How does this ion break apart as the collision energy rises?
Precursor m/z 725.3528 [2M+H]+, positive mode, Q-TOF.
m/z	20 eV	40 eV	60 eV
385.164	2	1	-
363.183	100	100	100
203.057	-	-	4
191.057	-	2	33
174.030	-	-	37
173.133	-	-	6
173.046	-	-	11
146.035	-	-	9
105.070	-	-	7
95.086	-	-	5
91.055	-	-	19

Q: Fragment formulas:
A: 363.183 C21H23N4O2+; 191.057 C8H7N4O2+; 174.030 C8H4N3O2+; 173.046 C8H5N4O+; 91.055 C7H7+
Q: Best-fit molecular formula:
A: C21H22N4O2
Q: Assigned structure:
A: O=C(NCC1CCC(c2ccccc2)CC1)c1cc2c(=O)[nH]cnc2cn1
Q: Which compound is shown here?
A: 4-oxo-N-[(4-phenylcyclohexyl)methyl]-3H,4H-pyrido[3,4-d]pyrimidine-6-carboxamide
